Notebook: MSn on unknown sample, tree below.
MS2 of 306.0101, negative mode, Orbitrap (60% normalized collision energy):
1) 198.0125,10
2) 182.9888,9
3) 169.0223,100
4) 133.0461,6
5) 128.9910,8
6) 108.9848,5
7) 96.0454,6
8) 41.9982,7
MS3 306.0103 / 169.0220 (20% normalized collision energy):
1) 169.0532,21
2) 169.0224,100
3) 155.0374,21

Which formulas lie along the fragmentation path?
C12H11Cl2FNO3-, minus C3H4ClNO3 gives C9H7ClF-
Adduct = [M+Cl]-
Formula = C12H11ClFNO3
Smiles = CN1C(=O)CC(C(=O)O)C1c1ccc(Cl)c(F)c1
Name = 2-(4-chloro-3-fluorophenyl)-1-methyl-5-oxopyrrolidine-3-carboxylic acid
